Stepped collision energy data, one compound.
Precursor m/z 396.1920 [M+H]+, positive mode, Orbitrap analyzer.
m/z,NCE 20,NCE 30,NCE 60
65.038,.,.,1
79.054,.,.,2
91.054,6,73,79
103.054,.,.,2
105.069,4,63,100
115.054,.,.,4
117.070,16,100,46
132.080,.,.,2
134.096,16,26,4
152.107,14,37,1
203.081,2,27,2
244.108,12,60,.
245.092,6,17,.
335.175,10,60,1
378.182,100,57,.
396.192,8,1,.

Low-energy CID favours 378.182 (C22H24N3O3+), whereas high-energy CID favours 105.069 (C8H9+).
1. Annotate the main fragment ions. 378.182 C22H24N3O3+; 335.175 C21H23N2O2+; 245.092 C13H13N2O3+; 244.108 C13H14N3O2+; 203.081 C11H11N2O2+; 152.107 C9H14NO+; 134.096 C9H12N+; 117.070 C9H9+
2. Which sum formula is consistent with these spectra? C22H25N3O4
3. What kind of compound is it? Azolidines
4. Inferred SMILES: O=C(CC1NC(=O)N(CCc2ccccc2)C1=O)NC(CO)Cc1ccccc1
